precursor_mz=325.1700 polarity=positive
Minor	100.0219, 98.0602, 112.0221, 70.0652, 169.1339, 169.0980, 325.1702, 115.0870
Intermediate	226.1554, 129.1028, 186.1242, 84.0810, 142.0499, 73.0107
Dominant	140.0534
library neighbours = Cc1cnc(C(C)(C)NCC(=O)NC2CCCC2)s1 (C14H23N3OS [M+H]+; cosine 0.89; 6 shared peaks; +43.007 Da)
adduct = [M+H]+
formula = C15H24N4O2S
rdbe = 6
smiles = Cc1csc(C(C)(C)NCC(=O)NC2CCCCNC2=O)n1
instrument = Bruker timsTOF Pro 2
collision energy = stepped 20/40/60 eV
ccs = 179.2
